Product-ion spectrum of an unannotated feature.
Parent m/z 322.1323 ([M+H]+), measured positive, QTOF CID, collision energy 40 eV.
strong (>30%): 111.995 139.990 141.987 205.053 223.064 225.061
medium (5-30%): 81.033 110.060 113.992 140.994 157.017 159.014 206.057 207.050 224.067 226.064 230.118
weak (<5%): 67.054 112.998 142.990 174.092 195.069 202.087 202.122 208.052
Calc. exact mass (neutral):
321.1244
Q: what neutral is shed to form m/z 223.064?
C5H9NO
Molecular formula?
C16H20ClN3O2
What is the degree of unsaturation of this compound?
8
Tentative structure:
O=C(NC1(C(=O)NCC2CC2)CCCC1)c1ccc(Cl)cn1
